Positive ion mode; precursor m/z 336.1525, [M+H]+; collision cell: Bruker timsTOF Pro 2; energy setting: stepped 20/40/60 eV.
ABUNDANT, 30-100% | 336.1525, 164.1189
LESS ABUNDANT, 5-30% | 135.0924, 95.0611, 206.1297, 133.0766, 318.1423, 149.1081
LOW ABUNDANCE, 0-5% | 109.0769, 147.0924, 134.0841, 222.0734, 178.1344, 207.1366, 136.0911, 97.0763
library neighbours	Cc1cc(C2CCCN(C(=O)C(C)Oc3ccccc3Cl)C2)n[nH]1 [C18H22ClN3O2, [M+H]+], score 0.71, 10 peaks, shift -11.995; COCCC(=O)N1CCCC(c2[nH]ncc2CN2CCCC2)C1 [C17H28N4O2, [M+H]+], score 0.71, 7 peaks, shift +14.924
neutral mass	335.1445
formula	C17H19F2N3O2
fragments	318.1423 C17H18F2N3O+, 222.0734 C12H10F2NO+, 178.1344 C10H16N3+, 134.0841 C8H10N2+
neutral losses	H2O (water) to 318.1423
rdbe	9
smiles	Cc1cc(C2CCCN(C(=O)COc3ccc(F)c(F)c3)C2)[nH]n1
name	2-(3,4-difluorophenoxy)-1-[3-(3-methyl-1H-pyrazol-5-yl)piperidin-1-yl]ethan-1-one
